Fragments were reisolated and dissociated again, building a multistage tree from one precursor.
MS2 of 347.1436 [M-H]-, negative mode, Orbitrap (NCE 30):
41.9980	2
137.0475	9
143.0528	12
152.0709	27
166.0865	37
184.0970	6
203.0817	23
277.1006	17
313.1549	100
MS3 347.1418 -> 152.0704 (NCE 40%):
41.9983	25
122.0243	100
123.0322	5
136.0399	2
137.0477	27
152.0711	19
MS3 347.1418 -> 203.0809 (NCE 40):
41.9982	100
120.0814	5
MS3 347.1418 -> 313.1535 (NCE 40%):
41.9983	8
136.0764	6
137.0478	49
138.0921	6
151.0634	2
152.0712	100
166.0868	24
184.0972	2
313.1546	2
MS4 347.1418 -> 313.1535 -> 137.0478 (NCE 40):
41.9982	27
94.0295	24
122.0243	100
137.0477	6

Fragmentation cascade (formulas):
C18H23N2O3S- -(H2S)-> C18H21N2O3- -(C11H14NO)-> C7H7NO2-
Question: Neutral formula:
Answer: C18H24N2O3S
Question: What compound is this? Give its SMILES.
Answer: CCC1SC(CC)C(=O)N(CC(=O)Nc2cccc(C)c2C)C1=O
